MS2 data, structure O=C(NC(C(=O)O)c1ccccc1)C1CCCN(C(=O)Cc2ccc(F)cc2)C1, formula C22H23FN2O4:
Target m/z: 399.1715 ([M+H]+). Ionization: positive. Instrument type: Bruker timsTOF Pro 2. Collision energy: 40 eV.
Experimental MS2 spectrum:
FAINT (≤ 5 %)	263.139 [C14H19N2O3+], 135.045 [C8H7O2+]
MODERATE (5–30 %)	248.109 [C14H15FNO2+], 220.114 [C13H15FNO+], 109.045 [C7H6F+], 106.066 [C7H8N+]
INTENSE (> 30 %)	112.076 [C6H10NO+], 84.082 [C5H10N+]
CCS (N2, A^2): 188.8
